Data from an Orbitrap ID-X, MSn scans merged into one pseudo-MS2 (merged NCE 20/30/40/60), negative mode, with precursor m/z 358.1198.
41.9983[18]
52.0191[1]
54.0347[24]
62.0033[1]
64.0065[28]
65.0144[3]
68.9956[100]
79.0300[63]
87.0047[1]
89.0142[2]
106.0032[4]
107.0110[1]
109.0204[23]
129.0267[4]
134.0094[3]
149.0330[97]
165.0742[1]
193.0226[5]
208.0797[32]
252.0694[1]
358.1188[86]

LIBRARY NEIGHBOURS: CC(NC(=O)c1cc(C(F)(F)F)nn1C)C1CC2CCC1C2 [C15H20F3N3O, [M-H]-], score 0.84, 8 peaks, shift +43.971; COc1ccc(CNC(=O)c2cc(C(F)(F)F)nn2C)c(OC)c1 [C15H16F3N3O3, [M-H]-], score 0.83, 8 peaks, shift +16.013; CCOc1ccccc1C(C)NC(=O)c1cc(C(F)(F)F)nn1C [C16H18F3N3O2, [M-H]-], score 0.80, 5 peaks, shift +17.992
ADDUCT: [M-H]-
NEUTRAL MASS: 359.1279
CANDIDATE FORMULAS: C14H17N9OS (-1.7 ppm), C16H20F3N3OS (-2.3 ppm), C10H19F6N3O4 (-2.5 ppm); 41 CHNOPSFCl formulas within 5 ppm
FORMULA: C16H20F3N3OS
RDBE: 7
SMILES: CC(C)CC(C)c1sccc1NC(=O)c1cn(C)nc1C(F)(F)F
NAME: Penthiopyrad
